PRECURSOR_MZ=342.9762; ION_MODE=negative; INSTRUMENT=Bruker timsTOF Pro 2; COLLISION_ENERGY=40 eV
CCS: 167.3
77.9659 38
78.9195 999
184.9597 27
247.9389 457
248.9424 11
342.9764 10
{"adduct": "[M-H]-", "neutral_mass": "343.9830", "formula": "C12H13BrN2O3S", "precursor_ion": "C12H12BrN2O3S-", "fragments": "247.9389 C7H7BrNO2S-; 78.9195 Br-; 77.9659 NO2S-", "smiles": "c1(Br)cc(C)ccc1S(=O)(=O)Nc1onc(C)c1C"}
